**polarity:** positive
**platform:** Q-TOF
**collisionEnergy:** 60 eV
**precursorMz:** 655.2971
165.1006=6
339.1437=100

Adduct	[2M+Na]+
Neutral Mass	316.1535
Formula	C16H20N4O3
Fragments	339.1437 C16H20N4NaO3+; 165.1006 C7H14N2NaO+
Groups	amide, benzene ring, pyrrolidine, imidazole
Smiles	CN(C)C(=O)C1CCCN1C(=O)Cn1c(=O)[nH]c2ccccc21
